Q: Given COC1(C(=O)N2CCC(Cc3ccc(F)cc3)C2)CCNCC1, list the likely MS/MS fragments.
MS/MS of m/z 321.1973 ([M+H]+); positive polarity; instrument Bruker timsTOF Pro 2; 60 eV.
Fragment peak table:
strong (>30%): 109.0456 [C7H6F+] 150.0926
medium (5-30%): 82.0656 [C5H8N+] 85.0654 [C5H9O+] 110.0614 135.0612 [C9H8F+] 149.0768 [C10H10F+] 180.1190 [C11H15FN+]
CCS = 177.0
